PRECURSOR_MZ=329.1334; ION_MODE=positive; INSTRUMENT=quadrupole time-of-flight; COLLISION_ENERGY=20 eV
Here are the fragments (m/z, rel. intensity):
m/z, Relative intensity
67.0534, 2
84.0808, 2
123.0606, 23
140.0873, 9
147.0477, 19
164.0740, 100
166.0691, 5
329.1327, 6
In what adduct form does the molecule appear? [M+H]+
Identify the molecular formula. C15H21FN2O3S
Name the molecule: 1-[(3-fluoro-4-methylphenyl)methyl]-3-{[1-(methanesulfonylmethyl)cyclopropyl]methyl}urea
Which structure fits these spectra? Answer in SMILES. Cc1ccc(CNC(=O)NCC2(CS(C)(=O)=O)CC2)cc1F
